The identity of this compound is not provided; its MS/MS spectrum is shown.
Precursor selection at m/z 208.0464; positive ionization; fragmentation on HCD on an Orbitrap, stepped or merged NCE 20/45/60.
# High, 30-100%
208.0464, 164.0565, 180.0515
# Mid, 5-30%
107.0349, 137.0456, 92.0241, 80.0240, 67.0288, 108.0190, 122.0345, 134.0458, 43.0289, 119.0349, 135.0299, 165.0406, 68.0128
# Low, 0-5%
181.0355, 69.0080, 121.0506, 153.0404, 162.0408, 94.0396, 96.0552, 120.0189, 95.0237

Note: [M+H]+ assumed; M = 208.0464 - 1.0073 = 207.0391 Da.
Formula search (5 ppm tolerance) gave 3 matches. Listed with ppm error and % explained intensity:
C5H7F2N5S +0.5 ppm, 32%
C7H5N5O3 -0.6 ppm, 100%
C7H13NO2S2 +1.7 ppm, 8%
m/z 164.0565: C6H6N5O+ (C7H5N5O3); unassigned (C5H7F2N5S).
C7H5N5O3 was retained as the molecular formula: -0.6 ppm, RDBE 8, best fragment agreement.
Top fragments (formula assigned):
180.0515 C6H6N5O2+, loss of carbon monoxide (CO)
165.0406 C6H5N4O2+, loss of CHNO
164.0565 C6H6N5O+, loss of carbon dioxide (CO2)
162.0408 C6H4N5O+, loss of formic acid (or H2O + CO) (CH2O2)
134.0458 C5H4N5+, loss of C2H2O3
121.0506 C5H5N4+, loss of C2HNO3
119.0349 C5H3N4+, loss of C2H3NO3
Thus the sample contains pterin-6-carboxylic acid (C7H5N5O3), drawn as Nc1nc(=O)c2nc(C(=O)O)cnc2[nH]1.
Natural-product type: Alkaloids > Pseudoalkaloids > pteridine alkaloids
